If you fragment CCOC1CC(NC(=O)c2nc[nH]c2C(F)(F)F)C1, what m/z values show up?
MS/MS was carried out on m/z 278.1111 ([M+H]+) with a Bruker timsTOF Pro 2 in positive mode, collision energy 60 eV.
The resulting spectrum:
163.012 57 C5H2F3N2O+
143.005 60 C5HF2N2O+
135.017 57 C4H2F3N2+
120.006 2 C4HF3N+
117.026 3 C4H3F2N2+
115.994 100
115.011 36 C4HF2N2+
108.006 10
90.015 6
87.999 23
70.065 5 C4H8N+
